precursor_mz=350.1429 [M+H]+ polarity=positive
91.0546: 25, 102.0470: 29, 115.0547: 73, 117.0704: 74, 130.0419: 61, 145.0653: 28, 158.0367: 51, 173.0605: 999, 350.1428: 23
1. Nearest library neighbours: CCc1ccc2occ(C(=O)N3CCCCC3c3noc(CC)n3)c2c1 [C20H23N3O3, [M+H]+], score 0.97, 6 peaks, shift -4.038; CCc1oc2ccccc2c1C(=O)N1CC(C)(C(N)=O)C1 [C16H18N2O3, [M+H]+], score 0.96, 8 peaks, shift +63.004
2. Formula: C18H23NO4S
3. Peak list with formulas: 173.0605 C11H9O2+, 158.0367 C10H6O2+, 130.0419 C9H6O+, 117.0704 C9H9+, 115.0547 C9H7+
4. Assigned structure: CCc1oc2ccccc2c1C(=O)N(C)C1CCCC1S(C)(=O)=O
5. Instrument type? Bruker timsTOF Pro 2
6. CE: stepped 20/40/60 eV
7. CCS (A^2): 176.5
